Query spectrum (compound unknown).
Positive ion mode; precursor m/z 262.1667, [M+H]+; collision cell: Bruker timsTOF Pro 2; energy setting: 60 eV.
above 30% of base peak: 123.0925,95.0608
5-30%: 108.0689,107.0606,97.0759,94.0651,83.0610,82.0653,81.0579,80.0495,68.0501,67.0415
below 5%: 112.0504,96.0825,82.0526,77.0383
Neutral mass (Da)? 261.1590. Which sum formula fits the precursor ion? C13H20N5O+. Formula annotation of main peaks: 123.0925 C7H11N2+; 108.0689 C6H8N2+; 107.0606 C6H7N2+; 97.0759 C5H9N2+; 95.0608 C5H7N2+; 94.0651 C6H8N+; 83.0610 C4H7N2+; 80.0495 C5H6N+. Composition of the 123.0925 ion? C7H11N2+. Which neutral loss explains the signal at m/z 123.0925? C6H9N3O. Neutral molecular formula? C13H19N5O. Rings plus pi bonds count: 7. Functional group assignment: aniline nitrogen, pyrazole, pyrimidine. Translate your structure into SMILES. CCOc1cc(NCc2cn(C)nc2CC)ncn1.
